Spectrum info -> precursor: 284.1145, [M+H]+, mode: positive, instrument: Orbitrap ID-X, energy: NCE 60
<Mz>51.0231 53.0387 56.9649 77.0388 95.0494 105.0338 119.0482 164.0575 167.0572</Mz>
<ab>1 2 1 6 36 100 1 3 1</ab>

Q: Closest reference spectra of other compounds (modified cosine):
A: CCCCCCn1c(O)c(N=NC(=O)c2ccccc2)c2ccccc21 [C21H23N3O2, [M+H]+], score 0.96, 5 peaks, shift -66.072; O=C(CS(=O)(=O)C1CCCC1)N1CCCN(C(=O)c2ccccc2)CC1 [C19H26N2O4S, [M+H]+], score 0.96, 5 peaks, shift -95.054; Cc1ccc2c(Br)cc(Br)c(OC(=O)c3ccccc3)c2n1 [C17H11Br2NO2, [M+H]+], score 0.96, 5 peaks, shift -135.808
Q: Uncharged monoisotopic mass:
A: 283.1069
Q: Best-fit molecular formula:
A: C14H13N5O2
Q: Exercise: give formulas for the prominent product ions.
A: 77.0388 C6H5+
Q: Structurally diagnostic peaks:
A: 77.0388 = phenyl
Q: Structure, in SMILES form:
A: COCc1ncc(-c2noc(-c3ccccc3)n2)c(N)n1
